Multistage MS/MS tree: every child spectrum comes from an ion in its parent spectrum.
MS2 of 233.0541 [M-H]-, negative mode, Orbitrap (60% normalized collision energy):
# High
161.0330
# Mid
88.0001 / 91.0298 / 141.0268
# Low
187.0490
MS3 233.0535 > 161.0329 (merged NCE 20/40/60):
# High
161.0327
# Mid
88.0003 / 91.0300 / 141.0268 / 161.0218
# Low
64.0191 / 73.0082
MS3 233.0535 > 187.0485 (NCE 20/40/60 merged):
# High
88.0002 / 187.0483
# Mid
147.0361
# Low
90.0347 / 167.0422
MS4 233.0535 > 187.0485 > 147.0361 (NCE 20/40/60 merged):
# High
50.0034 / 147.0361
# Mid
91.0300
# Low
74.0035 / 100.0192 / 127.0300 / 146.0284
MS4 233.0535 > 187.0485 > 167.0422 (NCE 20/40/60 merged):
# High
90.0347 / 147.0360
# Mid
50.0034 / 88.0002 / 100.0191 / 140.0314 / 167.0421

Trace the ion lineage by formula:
C9H8F3N2O2- -(C3H4O2)-> C6H4F3N2-
C9H8F3N2O2- -(CH2O2)-> C8H6F3N2- -(F2H2)-> C8H4FN2-
C9H8F3N2O2- -(CH2O2)-> C8H6F3N2- -(FH)-> C8H5F2N2-
FORMULA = C9H9F3N2O2
NAME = 2-(trifluoromethyl)-5H,6H,7H,8H-imidazo[1,2-a]pyridine-8-carboxylic acid
SMILES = O=C(O)C1CCCn2cc(C(F)(F)F)nc21
